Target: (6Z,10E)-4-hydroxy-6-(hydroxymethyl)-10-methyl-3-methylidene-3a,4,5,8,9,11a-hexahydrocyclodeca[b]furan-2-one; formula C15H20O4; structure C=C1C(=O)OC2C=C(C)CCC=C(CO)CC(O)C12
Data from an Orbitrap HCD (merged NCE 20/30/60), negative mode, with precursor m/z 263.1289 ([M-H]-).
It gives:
[{263.1273, 100} C15H19O4- | {245.1170, 17} C15H17O3- | {219.1381, 44} C14H19O2- | {201.1277, 62} C14H17O- | {191.1433, 16} C13H19O- | {189.1278, 15} C13H17O- | {151.0764, 17} | {121.1019, 17} | {111.0448, 20} | {99.0449, 62} | {85.0291, 48} | {84.0213, 61} | {83.0500, 18} | {81.0342, 24} | {57.0342, 21} C3H5O-]
